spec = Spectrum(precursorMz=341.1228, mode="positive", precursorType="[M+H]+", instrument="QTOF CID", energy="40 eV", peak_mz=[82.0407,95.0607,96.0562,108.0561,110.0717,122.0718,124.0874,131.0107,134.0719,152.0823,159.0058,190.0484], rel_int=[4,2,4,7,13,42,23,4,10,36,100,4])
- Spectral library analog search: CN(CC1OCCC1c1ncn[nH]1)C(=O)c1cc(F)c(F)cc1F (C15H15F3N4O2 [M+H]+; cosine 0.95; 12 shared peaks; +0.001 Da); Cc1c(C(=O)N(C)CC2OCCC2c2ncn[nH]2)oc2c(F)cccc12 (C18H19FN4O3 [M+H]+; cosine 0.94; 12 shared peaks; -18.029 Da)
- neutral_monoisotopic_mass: 340.1147
- What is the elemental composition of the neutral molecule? C15H15F3N4O2
- Molecular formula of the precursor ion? C15H16F3N4O2+
- Annotated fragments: 159.0058 C7H2F3O+, 152.0823 C7H10N3O+, 131.0107 C6H2F3+, 124.0874 C6H10N3+, 122.0718 C6H8N3+, 110.0717 C5H8N3+, 108.0561 C5H6N3+, 96.0562 C4H6N3+
- Canonical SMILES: CN(CC1OCCC1c1ncn[nH]1)C(=O)c1ccc(F)c(F)c1F
